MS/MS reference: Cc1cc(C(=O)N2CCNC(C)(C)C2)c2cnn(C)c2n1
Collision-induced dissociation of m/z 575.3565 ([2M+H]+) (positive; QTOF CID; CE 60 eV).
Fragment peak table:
174.0692 78
198.1014 87
203.1308 101 C11H15N4+
217.1083 594 C11H13N4O+
218.1264 71
271.1562 999 C15H19N4O+
288.1793 89 C15H22N5O+
CCS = 246.9
